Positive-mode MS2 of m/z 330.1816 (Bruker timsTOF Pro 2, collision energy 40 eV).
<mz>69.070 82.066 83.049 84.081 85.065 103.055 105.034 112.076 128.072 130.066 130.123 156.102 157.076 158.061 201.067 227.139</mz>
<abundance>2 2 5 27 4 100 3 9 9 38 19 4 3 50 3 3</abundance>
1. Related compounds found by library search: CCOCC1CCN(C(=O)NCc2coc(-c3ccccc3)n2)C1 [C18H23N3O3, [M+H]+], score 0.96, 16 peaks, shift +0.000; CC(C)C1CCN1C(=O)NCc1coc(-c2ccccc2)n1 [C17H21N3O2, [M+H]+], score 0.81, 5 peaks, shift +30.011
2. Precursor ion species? [M+H-H2O]+
3. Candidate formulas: C9H27FN7O4P (+0.8 ppm), C18H25N3O4 (+1.1 ppm), C15H29ClF3NO2 (+2.9 ppm), C17H30ClNO4 (-4.2 ppm), C18H26ClN5 (-8.0 ppm); 34 CHNOPSFCl formulas within 10 ppm
4. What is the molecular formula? C18H25N3O4
5. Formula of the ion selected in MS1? C18H24N3O3+
6. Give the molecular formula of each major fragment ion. 158.061 C10H8NO+; 130.066 C9H8N+; 103.055 C8H7+
7. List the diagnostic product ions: 84.081 = tetrahydropyridinium (piperidine type)
8. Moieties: amide, lactam, methoxy, aniline nitrogen, benzene ring, piperidine, morpholine
9. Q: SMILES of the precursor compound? C1CC(NC(=O)CN2CCOCC2=O)CCN1c1ccccc1OC
